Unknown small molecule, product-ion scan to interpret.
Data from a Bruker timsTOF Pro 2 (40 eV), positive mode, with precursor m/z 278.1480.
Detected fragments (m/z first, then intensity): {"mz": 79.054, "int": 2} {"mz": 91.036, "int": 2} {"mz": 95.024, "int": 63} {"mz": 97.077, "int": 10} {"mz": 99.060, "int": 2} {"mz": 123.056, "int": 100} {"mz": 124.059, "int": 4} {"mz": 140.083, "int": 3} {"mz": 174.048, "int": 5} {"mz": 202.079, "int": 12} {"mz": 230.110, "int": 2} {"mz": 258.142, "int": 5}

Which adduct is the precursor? [M+H]+. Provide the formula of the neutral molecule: C12H18F3N3O. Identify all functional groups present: amide; pyrazole; trifluoromethyl. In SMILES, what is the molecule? CCn1cc(C(=O)NC(C(C)(C)C)C(F)(F)F)cn1.
